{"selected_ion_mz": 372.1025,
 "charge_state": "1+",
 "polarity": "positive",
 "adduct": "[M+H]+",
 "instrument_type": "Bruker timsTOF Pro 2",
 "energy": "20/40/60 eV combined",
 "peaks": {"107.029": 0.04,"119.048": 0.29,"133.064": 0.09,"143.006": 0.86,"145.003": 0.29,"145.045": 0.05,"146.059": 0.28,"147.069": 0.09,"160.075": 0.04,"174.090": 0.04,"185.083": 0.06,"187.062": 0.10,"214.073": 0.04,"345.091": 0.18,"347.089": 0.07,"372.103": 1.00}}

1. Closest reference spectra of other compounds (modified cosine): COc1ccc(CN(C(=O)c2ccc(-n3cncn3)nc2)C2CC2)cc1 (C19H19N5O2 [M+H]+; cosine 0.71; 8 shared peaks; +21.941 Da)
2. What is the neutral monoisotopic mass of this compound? 371.0949
3. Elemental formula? C18H15ClFN5O
4. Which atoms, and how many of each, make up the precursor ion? C18H16ClFN5O+
5. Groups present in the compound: amide; benzene ring; pyridine; aryl fluoride; aryl chloride
6. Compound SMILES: O=C(c1ccnc(-n2cncn2)c1)N(Cc1c(F)cccc1Cl)C1CC1
